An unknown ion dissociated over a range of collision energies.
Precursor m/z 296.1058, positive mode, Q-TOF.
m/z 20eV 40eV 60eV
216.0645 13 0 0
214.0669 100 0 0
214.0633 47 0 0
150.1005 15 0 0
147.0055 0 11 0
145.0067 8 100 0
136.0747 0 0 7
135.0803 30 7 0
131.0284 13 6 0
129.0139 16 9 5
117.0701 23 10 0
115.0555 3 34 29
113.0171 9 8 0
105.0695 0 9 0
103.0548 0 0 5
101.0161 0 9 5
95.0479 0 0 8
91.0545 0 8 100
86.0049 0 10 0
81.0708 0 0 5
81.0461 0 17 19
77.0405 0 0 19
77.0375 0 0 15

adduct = [M+H]+
formula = C13H17N3O3S
smiles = N1(S(=O)(=O)c2cn(C)cn2)CCCC1c1ccc(C)o1
name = 1-methyl-4-{[2-(5-methylfuran-2-yl)pyrrolidin-1-yl]sulfonyl}-1H-imidazole
